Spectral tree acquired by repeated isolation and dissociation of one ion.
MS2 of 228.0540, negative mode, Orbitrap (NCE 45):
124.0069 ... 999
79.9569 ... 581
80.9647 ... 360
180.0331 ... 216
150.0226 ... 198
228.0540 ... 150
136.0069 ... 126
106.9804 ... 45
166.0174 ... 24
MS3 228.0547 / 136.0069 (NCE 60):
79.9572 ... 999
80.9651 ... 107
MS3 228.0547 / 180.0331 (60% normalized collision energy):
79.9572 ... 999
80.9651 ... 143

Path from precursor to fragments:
C6H14NO6S-, minus C3H8O3 gives C3H6NO3S-
C6H14NO6S-, minus CH4O2 gives C5H10NO4S-
{"adduct": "[M-H]-", "formula": "C6H15NO6S", "name": "TES", "smiles": "O=S(=O)(O)CCNC(CO)(CO)CO"}
